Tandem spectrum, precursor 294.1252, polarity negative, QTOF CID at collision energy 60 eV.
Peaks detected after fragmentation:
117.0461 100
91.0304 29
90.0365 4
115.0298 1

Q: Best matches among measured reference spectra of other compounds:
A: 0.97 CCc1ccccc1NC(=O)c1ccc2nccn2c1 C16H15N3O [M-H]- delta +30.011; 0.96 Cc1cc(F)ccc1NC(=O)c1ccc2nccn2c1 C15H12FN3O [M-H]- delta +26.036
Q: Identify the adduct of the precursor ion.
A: [M-H]-
Q: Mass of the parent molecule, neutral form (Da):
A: 295.1321
Q: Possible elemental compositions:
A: C17H17N3O2 (+1.4 ppm), C9H18F5N3O2 (+1.9 ppm), C9H21N5O4S (+3.6 ppm); 23 CHNOPSFCl formulas within 10 ppm
Q: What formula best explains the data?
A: C17H17N3O2
Q: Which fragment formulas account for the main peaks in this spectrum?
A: 117.0461 C7H5N2-; 90.0365 C6H4N-
Q: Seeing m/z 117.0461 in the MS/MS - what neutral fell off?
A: C10H11NO2
Q: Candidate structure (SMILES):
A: COCCc1ccccc1NC(=O)c1ccc2nccn2c1
